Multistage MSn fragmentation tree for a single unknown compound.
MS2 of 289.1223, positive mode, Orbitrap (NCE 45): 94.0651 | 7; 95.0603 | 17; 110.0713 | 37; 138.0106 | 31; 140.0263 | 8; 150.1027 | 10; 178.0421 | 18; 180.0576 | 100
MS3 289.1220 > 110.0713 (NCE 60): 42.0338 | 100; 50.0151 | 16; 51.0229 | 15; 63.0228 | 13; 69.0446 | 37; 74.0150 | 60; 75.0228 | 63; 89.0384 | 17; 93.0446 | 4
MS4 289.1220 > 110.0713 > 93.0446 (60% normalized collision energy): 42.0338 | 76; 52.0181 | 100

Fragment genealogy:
C15H18ClN4+ -(C10H10ClN)-> C5H8N3+ -(H3N)-> C5H5N2+
Q: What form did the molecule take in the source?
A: [M+H]+
Q: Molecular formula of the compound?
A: C15H17ClN4
Q: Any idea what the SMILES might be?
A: Cc1nccc(NC2CCN(c3ccc(Cl)cc3)C2)n1
